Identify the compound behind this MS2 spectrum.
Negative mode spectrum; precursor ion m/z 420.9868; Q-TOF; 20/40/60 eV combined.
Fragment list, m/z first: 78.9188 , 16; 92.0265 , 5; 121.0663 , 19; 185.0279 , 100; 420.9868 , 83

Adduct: [M-H]-
Formula: C17H15BrN2O4S
Smiles: CCOc1cccc(S(=O)(=O)Nc2noc(-c3ccccc3)c2Br)c1
